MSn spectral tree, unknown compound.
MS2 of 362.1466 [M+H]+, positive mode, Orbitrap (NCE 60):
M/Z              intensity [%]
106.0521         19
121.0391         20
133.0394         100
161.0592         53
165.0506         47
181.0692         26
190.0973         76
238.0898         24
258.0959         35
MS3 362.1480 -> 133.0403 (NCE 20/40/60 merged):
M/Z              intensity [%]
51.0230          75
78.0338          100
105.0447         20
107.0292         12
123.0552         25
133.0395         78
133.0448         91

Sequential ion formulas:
C19H19F3N3O+ -(C12H14F3N)-> C7H5N2O+
1. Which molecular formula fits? C19H18F3N3O
2. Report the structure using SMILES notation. O=C(NC1CC1)c1ccc(N2CCc3cccc(C(F)(F)F)c3C2)nc1
